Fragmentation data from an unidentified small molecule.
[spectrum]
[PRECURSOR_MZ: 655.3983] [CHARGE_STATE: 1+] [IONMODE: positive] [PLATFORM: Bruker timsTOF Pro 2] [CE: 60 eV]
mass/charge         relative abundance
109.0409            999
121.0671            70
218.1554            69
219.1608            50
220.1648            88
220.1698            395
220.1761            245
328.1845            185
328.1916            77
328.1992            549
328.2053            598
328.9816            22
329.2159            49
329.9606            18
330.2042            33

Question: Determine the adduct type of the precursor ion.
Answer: [2M+H]+
Question: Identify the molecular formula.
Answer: C19H25N3O2
Question: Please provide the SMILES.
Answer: COc1ccc(CCC2CCN(C(=O)c3cc(C)n[nH]3)CC2)cc1
